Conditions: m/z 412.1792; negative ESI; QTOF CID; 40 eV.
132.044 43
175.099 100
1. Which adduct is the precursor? [M+HCOO]-
2. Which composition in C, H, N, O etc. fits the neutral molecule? C20H22FN5O
3. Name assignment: 1-[1-(propan-2-yl)-1H-pyrazolo[3,4-b]pyridin-5-yl]-3-[(1r,3r)-3-(4-fluorophenyl)cyclobutyl]urea
4. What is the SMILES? CC(C)n1ncc2cc(NC(=O)NC3CC(c4ccc(F)cc4)C3)cnc21
